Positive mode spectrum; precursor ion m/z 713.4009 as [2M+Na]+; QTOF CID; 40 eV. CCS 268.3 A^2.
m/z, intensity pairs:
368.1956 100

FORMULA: C19H27N3O3
